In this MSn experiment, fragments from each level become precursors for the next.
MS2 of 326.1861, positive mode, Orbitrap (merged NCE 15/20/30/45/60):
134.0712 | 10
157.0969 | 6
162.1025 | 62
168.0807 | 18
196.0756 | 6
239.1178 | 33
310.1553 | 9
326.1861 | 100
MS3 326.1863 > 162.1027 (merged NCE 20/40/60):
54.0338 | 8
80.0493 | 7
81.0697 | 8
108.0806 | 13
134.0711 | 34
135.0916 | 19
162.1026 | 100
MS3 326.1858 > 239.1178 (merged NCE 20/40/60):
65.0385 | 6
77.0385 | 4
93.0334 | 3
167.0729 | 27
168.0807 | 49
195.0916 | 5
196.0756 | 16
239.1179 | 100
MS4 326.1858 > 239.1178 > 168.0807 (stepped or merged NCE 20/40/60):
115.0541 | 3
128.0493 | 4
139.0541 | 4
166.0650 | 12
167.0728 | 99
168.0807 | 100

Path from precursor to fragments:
C19H24N3O2+ -(C10H12O2)-> C9H12N3+
Adduct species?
[M+H]+
What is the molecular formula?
C19H23N3O2
Putative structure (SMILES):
COc1cc2c(cc1OC)CN(c1ncnc3c1CCCC3)CC2
Record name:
4-(6,7-dimethoxy-1,2,3,4-tetrahydroisoquinolin-2-yl)-5,6,7,8-tetrahydroquinazoline
